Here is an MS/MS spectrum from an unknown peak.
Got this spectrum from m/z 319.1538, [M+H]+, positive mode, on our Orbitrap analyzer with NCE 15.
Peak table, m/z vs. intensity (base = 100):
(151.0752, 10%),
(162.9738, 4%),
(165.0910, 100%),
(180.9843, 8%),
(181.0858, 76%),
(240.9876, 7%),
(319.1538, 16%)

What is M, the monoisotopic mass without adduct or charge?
318.1467
Precursor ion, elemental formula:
C18H23O5+
Note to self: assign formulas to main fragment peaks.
181.0858 C10H13O3+; 165.0910 C10H13O2+; 151.0752 C9H11O2+
Interpret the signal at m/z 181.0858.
C10H13O3+
What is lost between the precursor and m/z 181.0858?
C8H10O2
Formula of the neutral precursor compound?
C18H22O5
Unsaturation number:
8
Ontology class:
Phenylpropanoids and polyketides / Stilbenes
Origin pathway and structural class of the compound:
Shikimates and Phenylpropanoids > Stilbenoids
Detected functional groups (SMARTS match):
phenol, methoxy, benzene ring
Give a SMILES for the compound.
COc1ccc(CCc2cc(OC)c(O)c(OC)c2)cc1OC
Chemical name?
Chrysotoxine
List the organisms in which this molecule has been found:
Dendrobium nobile, Dendrobium chryseum, Dendrobium chrysanthum and 1 more
